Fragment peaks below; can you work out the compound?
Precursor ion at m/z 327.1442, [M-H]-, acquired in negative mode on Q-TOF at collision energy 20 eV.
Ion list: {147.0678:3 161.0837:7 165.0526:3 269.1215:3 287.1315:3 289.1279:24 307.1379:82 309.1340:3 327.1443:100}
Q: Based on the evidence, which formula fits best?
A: C15H19F3N4O
Q: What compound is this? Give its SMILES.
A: Cc1cc2c(NCC3(O)CCCC(C(F)(F)F)C3)nccn2n1
